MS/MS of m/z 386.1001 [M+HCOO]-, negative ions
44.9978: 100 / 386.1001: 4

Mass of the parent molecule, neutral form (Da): 341.1021. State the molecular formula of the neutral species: C12H18F3N3O3S. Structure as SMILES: Cc1c(S(=O)(=O)N2CCCC(O)(C(F)(F)F)CC2)cnn1C. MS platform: Orbitrap ID-X, MSn scans merged into one pseudo-MS2. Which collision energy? NCE 15/20/40/60 merged.
